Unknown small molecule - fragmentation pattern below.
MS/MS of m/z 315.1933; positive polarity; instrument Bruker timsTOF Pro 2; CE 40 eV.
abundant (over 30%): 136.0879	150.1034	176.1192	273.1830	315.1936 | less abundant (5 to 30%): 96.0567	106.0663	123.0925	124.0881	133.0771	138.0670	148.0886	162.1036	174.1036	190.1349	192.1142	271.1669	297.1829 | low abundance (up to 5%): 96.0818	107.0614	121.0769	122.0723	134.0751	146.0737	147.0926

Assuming [M+H]+, what neutral mass results? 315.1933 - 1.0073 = 314.1860 Da.
Mass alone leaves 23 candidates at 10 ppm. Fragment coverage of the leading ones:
C16H22N6O +1.6 ppm, 99%
C13H23FN6O2 -2.0 ppm, 94%
C14H27N4O2P -3.6 ppm, 85%
Going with C16H22N6O here - most fragments fit it, +1.6 ppm off, RDBE 9.
Reading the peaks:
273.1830 C14H21N6+, loss of ketene (C2H2O)
190.1349 C11H16N3+, loss of C5H7N3O
176.1192 C10H14N3+, loss of C6H9N3O
174.1036 C10H12N3+, loss of C6H11N3O
162.1036 C9H12N3+, loss of C7H11N3O
150.1034 C8H12N3+, loss of C8H11N3O
136.0879 C7H10N3+, loss of C9H13N3O
133.0771 C8H9N2+, loss of C8H14N4O
124.0881 C6H10N3+, loss of C10H13N3O
These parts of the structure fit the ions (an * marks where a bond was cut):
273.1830 *Nc1c[nH]nc1C1CCCN(c2ncc(C)c(C)n2)C1
190.1349 *C1CCCN(c2ncc(C)c(C)n2)C1
124.0881 *N(*)c1ncc(C)c(C)n1
In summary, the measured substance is CC(=O)Nc1c[nH]nc1C1CCCN(c2ncc(C)c(C)n2)C1, of composition C16H22N6O.
